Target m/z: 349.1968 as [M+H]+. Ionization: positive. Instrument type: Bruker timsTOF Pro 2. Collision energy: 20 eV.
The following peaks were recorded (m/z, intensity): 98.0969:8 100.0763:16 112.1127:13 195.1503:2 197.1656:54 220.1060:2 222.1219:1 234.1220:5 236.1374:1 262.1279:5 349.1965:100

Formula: C14H23F3N6O
Smiles: FC(F)(F)Cn1nnnc1CN1CCCCC1CN1CCOCC1
